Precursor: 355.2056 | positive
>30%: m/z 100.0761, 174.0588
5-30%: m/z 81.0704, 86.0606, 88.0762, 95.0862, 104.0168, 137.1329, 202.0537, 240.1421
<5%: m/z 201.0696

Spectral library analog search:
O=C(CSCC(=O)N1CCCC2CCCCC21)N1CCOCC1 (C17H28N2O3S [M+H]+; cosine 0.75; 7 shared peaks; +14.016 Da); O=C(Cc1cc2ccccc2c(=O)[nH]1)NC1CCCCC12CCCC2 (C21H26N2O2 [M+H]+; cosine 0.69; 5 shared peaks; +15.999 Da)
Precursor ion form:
[M+H]+
Molecule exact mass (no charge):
354.1977
Neutral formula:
C18H30N2O3S
Hallmark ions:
100.0761 = methylene-morpholinium
SMILES:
O=C(CSCC(=O)N1CCOCC1)NC1CCC2CCCCC2C1
Instrument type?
Bruker timsTOF Pro 2
Which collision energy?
40 eV
Collision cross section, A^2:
194.8
